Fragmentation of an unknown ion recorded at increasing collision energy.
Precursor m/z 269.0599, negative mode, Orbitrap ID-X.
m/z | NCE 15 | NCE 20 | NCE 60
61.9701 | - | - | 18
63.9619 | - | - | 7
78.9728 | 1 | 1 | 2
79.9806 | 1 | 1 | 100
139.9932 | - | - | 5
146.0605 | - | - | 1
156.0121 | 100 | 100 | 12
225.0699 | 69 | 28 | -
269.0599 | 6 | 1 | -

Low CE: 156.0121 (C6H6NO2S-) most intense. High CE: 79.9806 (H2NO2S-) most intense.
{"adduct": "[M-H]-", "fragments": "225.0699 C10H13N2O2S-, 156.0121 C6H6NO2S-, 79.9806 H2NO2S-, 61.9701 NOS-", "formula": "C11H14N2O4S", "smiles": "C=CCN(C)c1ccc(S(N)(=O)=O)cc1C(=O)O"}
